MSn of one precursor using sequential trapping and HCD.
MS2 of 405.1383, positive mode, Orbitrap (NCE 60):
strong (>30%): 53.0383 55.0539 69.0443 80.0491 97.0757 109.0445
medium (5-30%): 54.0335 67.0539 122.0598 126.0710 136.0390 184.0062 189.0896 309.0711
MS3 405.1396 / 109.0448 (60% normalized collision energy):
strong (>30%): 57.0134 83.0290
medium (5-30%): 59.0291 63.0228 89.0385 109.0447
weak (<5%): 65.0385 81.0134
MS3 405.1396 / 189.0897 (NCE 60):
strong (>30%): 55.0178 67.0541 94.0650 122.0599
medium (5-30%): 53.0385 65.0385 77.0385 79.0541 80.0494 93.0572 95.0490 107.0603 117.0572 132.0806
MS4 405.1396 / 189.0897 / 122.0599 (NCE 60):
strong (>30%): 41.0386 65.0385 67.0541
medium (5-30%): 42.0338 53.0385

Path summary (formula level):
C19H22FN4O3S+, minus C12H16N4O3S gives C7H6F+
C19H22FN4O3S+, minus C9H11FNO2S gives C10H11N3O+
What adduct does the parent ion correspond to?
[M+H]+
What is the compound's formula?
C19H21FN4O3S
Translate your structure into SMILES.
Cc1[nH]c(-c2nnc(C3CCC3)o2)c(C)c1S(=O)(=O)NCc1ccccc1F
Substance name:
5-(5-CYCLOBUTYL-1,3,4-OXADIAZOL-2-YL)-N-[(2-FLUOROPHENYL)METHYL]-2,4-DIMETHYL-1H-PYRROLE-3-SULFONAMIDE
